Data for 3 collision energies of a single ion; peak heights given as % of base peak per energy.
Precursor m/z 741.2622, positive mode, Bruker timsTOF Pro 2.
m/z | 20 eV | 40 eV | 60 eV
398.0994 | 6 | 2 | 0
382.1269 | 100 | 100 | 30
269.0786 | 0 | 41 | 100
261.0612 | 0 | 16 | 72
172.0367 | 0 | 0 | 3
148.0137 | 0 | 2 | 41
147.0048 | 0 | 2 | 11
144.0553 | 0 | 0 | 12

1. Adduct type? [2M+Na]+
2. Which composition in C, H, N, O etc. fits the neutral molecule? C19H21NO6
3. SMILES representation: Cc1ccc(OCc2ccc(C(=O)N3CCOCC3C(=O)O)o2)c(C)c1
